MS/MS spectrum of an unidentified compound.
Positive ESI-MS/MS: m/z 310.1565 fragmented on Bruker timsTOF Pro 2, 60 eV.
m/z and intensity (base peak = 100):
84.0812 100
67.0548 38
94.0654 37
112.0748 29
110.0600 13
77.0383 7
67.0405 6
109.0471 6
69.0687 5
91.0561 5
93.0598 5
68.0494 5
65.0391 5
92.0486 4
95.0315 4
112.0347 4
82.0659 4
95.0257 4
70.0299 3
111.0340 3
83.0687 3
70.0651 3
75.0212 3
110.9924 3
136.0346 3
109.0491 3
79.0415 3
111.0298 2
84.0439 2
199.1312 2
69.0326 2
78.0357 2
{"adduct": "[M+H]+", "formula": "C15H20FN3O3", "smiles": "Fc1ccc(OCCNC(=O)N2CCC(C(N)=O)CC2)cc1"}
